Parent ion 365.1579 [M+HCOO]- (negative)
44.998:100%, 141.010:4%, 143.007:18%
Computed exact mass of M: 320.1597
Possible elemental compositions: C14H20N6O3 (0.0 ppm), C14H25F5S (0.0 ppm), C13H24F4O4 (-4.3 ppm); 16 CHNOPSFCl formulas within 5 ppm
What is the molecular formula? C14H20N6O3
Any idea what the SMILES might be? CCn1nnc2c(=O)n(CC(=O)N3CC(C)OC(C)C3)cnc21
Instrument: Orbitrap ID-X
Collision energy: 60% (normalized)
